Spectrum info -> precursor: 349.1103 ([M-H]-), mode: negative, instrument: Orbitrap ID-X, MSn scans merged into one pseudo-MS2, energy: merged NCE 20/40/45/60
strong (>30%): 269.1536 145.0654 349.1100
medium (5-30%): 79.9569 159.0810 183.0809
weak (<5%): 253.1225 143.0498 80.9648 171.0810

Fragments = 269.1536 C18H21O2-, 145.0654 C10H9O-, 79.9569 O3S-
Diagnostic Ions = 79.9569 = SO3 radical anion
Formula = C18H22O5S
Smiles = CC12CCC3c4ccc(OS(=O)(=O)O)cc4CCC3C1CCC2=O
Name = Estrone sulfate
